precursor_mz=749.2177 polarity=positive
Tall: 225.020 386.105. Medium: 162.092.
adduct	[2M+Na]+
neutral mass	363.1140
formula	C18H21NO5S
smiles	COc1ccc(OC)c(S(=O)(=O)N2CC(C)Oc3cc(C)ccc32)c1
instrument	Bruker timsTOF Pro 2
collision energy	stepped 20/40/60 eV
ccs	255.3
